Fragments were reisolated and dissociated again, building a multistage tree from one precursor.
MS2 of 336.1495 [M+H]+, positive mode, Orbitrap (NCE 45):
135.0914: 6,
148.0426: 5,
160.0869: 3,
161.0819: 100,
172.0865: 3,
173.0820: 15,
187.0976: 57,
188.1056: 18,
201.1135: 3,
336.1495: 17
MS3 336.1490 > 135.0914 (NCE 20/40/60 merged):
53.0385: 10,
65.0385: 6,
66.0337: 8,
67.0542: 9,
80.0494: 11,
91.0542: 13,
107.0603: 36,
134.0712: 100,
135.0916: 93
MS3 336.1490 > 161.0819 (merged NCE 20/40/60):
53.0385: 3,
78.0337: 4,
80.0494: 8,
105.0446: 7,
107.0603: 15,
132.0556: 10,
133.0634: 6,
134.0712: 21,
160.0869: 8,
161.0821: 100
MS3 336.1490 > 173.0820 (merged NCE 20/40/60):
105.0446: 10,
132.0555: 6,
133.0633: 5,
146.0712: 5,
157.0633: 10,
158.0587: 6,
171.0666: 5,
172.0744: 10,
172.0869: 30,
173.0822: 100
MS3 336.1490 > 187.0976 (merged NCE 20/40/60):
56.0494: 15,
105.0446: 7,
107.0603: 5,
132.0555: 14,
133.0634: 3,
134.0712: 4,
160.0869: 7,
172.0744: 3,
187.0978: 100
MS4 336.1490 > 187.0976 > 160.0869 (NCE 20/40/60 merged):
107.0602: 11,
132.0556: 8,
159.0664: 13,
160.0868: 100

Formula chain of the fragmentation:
C15H22N5O2S+ -(C7H13NO2S)-> C8H9N4+
C15H22N5O2S+ -(C6H13NO2S)-> C9H9N4+
C15H22N5O2S+ -(C5H11NO2S)-> C10H11N4+ -(CHN)-> C9H10N3+
Which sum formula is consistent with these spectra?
C15H21N5O2S
Propose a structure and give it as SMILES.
Cc1cc2ncnc(N3CC(CN(C)S(=O)(=O)C4CC4)C3)c2[nH]1
What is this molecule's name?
N-methyl-N-[(1-{6-methyl-5H-pyrrolo[3,2-d]pyrimidin-4-yl}azetidin-3-yl)methyl]cyclopropanesulfonamide
